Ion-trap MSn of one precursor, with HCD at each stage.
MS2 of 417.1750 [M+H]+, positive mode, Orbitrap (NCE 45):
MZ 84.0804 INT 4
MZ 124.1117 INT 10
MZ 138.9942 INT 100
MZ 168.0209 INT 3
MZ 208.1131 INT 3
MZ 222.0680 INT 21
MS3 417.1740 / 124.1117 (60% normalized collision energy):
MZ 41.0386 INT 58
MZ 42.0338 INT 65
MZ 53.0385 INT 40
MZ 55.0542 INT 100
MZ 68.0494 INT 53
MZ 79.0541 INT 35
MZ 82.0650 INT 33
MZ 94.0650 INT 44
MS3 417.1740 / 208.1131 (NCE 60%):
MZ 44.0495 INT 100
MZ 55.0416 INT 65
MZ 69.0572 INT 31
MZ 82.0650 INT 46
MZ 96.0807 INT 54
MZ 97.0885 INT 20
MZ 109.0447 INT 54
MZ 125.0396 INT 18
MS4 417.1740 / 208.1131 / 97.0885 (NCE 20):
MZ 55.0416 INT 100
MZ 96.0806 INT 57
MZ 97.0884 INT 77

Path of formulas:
C23H27ClFN2O2+, minus C15H13ClFNO2 gives C8H14N+
C23H27ClFN2O2+, minus C11H12ClNO gives C12H15FNO+, minus C6H4FO gives C6H11N+
{"formula": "C23H26ClFN2O2", "smiles": "O=C(c1ccc(Cl)cc1)N1CCC(N2CCC(Oc3ccccc3F)CC2)CC1"}
